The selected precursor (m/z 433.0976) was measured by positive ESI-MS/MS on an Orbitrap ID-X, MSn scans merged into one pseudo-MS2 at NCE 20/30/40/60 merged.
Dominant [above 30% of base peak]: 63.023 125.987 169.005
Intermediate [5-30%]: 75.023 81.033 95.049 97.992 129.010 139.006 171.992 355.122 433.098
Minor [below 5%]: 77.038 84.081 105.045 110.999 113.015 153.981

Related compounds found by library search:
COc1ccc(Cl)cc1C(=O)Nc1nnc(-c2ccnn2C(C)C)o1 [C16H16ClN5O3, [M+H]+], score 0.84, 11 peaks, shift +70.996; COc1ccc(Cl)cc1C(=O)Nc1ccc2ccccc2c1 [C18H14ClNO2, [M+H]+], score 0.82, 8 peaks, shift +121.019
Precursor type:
[M+H]+
Best-fit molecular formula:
C21H21ClN2O4S
Class-specific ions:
77.038 = phenyl
Structure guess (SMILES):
COc1ccc(Cl)cc1C(=O)N(CC1CCCO1)c1nc2c(OC)cccc2s1
